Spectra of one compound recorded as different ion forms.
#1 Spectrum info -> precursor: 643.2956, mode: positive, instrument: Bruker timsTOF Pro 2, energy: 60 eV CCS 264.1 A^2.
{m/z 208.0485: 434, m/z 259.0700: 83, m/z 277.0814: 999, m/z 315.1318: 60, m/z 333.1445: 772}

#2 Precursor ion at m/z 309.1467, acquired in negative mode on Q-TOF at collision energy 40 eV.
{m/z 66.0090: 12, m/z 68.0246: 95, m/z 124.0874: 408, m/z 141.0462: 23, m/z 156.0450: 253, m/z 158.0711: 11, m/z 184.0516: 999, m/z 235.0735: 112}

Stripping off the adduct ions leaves 310.1532 from 643.2956 as [2M+Na]+; 310.1540 from 309.1467 as [M-H]-.
Formula: C16H18N6O
Fragments: from the [2M+Na]+ precursor, 333.1445 C16H18N6NaO+; 277.0814 C12H10N6NaO+; 259.0700 C12H8N6Na+; 208.0485 C10H7N3NaO+
Smiles: CC(C)(C)n1cnc(C(=O)Nc2ccccc2-c2cc[nH]n2)n1
